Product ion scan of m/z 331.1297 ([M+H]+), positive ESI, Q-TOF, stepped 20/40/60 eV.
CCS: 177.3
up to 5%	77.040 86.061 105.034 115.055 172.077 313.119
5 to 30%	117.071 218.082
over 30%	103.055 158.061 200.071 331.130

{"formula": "C17H18N2O5", "smiles": "O=C(O)C1COCCN1C(=O)CCc1ncc(-c2ccccc2)o1"}
